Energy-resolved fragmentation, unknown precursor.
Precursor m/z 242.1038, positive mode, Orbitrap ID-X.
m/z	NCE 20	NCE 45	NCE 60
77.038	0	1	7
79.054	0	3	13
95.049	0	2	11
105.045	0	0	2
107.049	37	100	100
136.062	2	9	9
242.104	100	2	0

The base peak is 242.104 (C12H12N5O+) when the collision energy is low and 107.049 (C7H7O+) when it is high.
{"adduct": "[M+H]+", "fragments": "107.049 C7H7O+; 95.049 C6H7O+; 79.054 C6H7+", "formula": "C12H11N5O", "smiles": "Oc1cccc(CNc2ncnc3nc[nH]c23)c1", "name": "3-[(9H-purin-6-ylamino)methyl]phenol"}
